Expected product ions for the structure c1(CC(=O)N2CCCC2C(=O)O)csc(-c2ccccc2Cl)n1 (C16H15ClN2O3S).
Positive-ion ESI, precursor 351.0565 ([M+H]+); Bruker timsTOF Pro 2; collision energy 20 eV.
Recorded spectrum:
strong (>30%): 254.0042 305.0513 351.0565
medium (5-30%): 116.0712 207.9992 235.9938
weak (<5%): 70.0664
Collision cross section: 177.5
